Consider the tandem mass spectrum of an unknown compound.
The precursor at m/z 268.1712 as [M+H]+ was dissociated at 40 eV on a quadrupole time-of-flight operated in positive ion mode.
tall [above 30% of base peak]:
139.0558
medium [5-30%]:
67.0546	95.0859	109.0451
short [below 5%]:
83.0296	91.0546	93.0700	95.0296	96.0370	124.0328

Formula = C15H22FNO2
Rdbe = 5
Smiles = COc1ccc(F)c(CNC2(CCO)CCCC2)c1
